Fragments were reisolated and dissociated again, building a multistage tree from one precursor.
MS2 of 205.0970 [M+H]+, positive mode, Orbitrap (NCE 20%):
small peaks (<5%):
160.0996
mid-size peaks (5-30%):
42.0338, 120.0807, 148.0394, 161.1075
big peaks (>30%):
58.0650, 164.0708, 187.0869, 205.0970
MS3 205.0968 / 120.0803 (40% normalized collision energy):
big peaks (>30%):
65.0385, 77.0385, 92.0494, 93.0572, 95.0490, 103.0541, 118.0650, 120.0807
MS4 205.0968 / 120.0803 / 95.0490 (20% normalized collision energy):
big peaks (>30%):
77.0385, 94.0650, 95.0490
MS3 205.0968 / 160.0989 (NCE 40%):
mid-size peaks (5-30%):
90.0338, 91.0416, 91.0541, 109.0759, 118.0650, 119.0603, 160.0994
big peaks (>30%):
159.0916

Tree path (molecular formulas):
C11H13N2O2+, minus C3H3NO2 gives C8H10N+
C11H13N2O2+, minus CHO2 gives C10H12N2+
Question: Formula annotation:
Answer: C11H12N2O2
Question: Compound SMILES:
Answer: CC1=NN(c2ccc(C(=O)O)cc2)CC1
